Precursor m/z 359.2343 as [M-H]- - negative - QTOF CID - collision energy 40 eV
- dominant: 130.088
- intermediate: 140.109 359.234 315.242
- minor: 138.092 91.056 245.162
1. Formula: C21H32N2O3
2. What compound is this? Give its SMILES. CC(C)CC(NC(=O)C(C)N1CCC(Cc2ccccc2)CC1)C(=O)O
